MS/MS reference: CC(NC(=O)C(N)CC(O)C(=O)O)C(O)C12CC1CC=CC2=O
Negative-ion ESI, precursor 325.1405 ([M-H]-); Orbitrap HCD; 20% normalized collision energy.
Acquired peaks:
107.050 <10> [C7H7O-] 115.051 <6> [C4H7N2O2-] 119.050 <29> [C8H7O-] 137.072 <2> [C7H9N2O-] 143.046 <71> [C5H7N2O3-]
143.082 <2> [C6H11N2O2-] 144.030 <31> [C5H6NO4-] 155.083 <3> [C7H11N2O2-] 161.057 <99> [C5H9N2O4-] 169.062 <3> [C7H9N2O3-]
183.077 <11> [C8H11N2O3-] 187.072 <10> [C7H11N2O4-] 199.072 <44> [C8H11N2O4-] 201.088 <19> [C8H13N2O4-] 217.082 <100> [C8H13N2O5-]
261.123 <3> [C14H17N2O3-] 289.118 <4> [C15H17N2O4-] 307.128 <64>
